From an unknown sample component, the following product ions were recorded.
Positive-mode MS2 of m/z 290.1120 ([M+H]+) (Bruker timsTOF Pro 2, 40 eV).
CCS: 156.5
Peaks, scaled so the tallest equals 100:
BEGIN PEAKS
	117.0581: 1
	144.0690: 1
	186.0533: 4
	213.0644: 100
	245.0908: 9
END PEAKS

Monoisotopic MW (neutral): 289.1038. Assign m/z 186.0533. C9H7F3N+. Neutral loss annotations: CH3NO (formamide (or NH3 + CO)) to 245.0908. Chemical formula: C12H14F3N3O2. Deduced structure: COC1CC(C(N)=O)N(c2ccc(C(F)(F)F)cn2)C1. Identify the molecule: (2S,4S)-4-methoxy-1-[5-(trifluoromethyl)pyridin-2-yl]pyrrolidine-2-carboxamide.
